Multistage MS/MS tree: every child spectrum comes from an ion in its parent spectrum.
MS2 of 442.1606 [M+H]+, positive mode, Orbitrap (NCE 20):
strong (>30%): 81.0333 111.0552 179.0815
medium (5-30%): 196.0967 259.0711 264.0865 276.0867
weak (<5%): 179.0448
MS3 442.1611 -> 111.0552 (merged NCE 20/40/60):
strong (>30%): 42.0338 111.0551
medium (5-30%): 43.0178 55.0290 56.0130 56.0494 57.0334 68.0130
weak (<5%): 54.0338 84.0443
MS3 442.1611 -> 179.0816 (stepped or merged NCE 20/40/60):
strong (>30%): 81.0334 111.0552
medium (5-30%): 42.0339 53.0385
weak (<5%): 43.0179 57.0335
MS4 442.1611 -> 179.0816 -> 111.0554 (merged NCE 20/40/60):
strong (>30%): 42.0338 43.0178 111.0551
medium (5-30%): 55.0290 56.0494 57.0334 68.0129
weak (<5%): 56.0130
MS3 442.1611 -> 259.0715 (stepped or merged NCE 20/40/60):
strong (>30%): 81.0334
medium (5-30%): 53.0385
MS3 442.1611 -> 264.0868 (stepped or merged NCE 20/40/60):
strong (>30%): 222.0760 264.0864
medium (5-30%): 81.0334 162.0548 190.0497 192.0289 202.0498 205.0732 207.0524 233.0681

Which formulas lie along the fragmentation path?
C22H24N3O7+ -(C17H17NO6)-> C5H7N2O+
C22H24N3O7+ -(C13H13NO5)-> C9H11N2O2+ -(C4H4O)-> C5H7N2O+
C22H24N3O7+ -(C9H13NO3)-> C13H11N2O4+
C22H24N3O7+ -(C9H10N2O2)-> C13H14NO5+
Q: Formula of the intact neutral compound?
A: C22H23N3O7
Q: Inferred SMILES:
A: C1=CC2OC13CN(c1cc(C)on1)C(=O)C3C2C(=O)Nc1cc(OC)c(OC)c(OC)c1
